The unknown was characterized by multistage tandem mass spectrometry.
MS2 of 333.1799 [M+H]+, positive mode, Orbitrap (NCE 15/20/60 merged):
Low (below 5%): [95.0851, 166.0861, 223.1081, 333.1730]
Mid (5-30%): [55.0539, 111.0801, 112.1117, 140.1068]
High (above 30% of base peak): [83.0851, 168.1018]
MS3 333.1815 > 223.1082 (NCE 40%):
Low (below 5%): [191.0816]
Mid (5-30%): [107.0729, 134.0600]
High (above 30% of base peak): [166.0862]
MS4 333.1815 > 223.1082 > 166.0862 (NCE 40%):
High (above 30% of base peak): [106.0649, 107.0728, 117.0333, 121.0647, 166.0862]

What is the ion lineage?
C18H25N2O4+ -(C7H10O)-> C11H15N2O3+ -(C2H3NO)-> C9H12NO2+
Question: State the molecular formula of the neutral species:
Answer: C18H24N2O4
Question: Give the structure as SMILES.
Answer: COC(=O)c1ccc(NC(=O)CNC(=O)C2CCCCC2)c(C)c1
